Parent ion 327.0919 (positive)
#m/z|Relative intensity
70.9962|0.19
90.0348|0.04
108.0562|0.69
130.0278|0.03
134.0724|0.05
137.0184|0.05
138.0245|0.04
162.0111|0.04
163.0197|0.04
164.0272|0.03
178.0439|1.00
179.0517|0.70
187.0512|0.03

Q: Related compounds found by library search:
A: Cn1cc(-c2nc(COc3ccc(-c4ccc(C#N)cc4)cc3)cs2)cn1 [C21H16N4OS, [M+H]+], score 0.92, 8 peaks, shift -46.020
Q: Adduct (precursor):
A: [M+H]+
Q: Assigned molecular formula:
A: C16H14N4O2S
Q: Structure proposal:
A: COc1cc(C#N)ccc1OCc1csc(-c2cnn(C)c2)n1
Q: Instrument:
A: Bruker timsTOF Pro 2
Q: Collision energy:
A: 40 eV
Q: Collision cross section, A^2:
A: 178.5
